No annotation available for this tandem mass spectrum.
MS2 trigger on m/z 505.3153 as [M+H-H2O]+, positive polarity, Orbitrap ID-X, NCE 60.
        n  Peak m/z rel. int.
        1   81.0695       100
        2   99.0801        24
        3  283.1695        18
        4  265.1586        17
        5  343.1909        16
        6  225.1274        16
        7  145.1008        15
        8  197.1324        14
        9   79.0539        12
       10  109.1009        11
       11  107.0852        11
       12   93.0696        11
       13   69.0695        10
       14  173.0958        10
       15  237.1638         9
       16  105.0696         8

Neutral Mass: 522.3193
Precursor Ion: C29H45O7+
Fragments: 283.1695 C19H23O2+; 99.0801 C6H11O+; 81.0695 C6H9+
Formula: C29H46O8
Rdbe: 7
Class: Lipids and lipid-like molecules / Steroids and steroid derivatives
Np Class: Terpenoids; Steroids
Groups: ester, ketone, alcohol, steroid-type tetracycle
Name: 2-O-Acetyl-20-hydroxyecdysone
Smiles: CC(=O)OC1CC2(C)C(CC1O)C(=O)C=C1C2CCC2(C)C(C(C)(O)C(O)CCC(C)(C)O)CCC12O
Main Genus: Rhaponticum
